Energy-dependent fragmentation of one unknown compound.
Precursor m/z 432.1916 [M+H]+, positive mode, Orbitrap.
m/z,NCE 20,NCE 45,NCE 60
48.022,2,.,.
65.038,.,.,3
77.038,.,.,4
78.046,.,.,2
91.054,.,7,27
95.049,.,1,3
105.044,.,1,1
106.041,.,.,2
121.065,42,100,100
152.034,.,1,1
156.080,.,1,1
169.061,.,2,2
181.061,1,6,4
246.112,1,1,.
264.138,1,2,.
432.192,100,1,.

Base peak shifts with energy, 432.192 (C25H26N3O4+) first, then 121.065 (C8H9O+) at the top of the ramp.
FORMULA	C25H25N3O4
SMILES	COc1cccc(COc2cn(C)c(C(=O)NCCc3c[nH]c4ccccc34)cc2=O)c1
